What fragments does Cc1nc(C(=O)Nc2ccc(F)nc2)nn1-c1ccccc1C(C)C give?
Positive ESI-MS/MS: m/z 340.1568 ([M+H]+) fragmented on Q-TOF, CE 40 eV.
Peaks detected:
91.054:16[C7H7+] 115.055:3 118.065:2 119.061:6 131.061:3 142.065:3 143.073:2 158.074:3 158.097:13 159.094:7 170.072:2 173.108:3 200.119:2 228.114:100[C13H14N3O+] 322.146:4[C18H17FN5+]
CCS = 187.3
